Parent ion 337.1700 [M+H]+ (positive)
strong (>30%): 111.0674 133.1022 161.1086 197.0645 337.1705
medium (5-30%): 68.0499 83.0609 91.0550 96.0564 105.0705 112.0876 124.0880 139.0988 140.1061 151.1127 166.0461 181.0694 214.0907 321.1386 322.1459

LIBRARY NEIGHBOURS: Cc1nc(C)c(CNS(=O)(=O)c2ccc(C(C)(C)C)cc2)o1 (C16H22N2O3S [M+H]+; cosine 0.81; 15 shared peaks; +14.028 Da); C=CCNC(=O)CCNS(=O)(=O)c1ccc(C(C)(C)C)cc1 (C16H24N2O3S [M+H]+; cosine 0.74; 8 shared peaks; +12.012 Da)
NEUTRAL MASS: 336.1620
CANDIDATE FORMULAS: C16H24N4O2S (+2.2 ppm), C15H26ClF5 (-4.7 ppm), C20H26ClFO (-8.6 ppm); 43 CHNOPSFCl formulas within 10 ppm
FORMULA: C16H24N4O2S
PRECURSOR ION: C16H25N4O2S+
SMILES: CCn1nnc(C)c1CNS(=O)(=O)c1ccc(C(C)(C)C)cc1
INSTRUMENT: Bruker timsTOF Pro 2
COLLISION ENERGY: 40 eV
CCS: 185.3
